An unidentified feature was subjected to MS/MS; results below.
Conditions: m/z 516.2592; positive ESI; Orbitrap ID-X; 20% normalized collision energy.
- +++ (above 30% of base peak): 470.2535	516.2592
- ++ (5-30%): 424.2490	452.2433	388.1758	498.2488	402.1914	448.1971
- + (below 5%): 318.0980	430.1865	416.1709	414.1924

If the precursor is [M+H]+, then M = 516.2592 - 1.0073 = 515.2519 Da.
Within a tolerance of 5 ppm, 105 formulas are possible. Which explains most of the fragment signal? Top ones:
C28H37NO8 0.0 ppm, 100%
C24H33F4N5O3 -0.1 ppm, 98%
C19H39FN5O8P -0.2 ppm, 100%
C18H35F2N7O8 +0.8 ppm, 98%
C22H44ClFN3O3PS +1.1 ppm, 100%
Result: C28H37NO8 (0.0 ppm, RDBE 11). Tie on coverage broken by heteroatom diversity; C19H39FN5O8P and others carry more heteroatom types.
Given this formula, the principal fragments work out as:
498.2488 C28H36NO7+, loss of water (H2O)
470.2535 C27H36NO6+, loss of formic acid (or H2O + CO) (CH2O2)
452.2433 C27H34NO5+, loss of CH4O3
448.1971 C23H30NO8+, loss of isoprene (C5H8)
430.1865 C23H28NO7+, loss of C5H10O
424.2490 C26H34NO4+, loss of C2H4O4
402.1914 C22H28NO6+, loss of C6H10O2
388.1758 C21H26NO6+, loss of C7H12O2
318.0980 C16H16NO6+, loss of C12H22O2
Q: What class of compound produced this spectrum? Amino acids, peptides, and analogues
Output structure CC(C)=CCCC(C)=CCCC1(C)Oc2c(c(O)cc3c2CN(C(CCC(=O)O)C(=O)O)C3=O)CC1O, formula C28H37NO8.
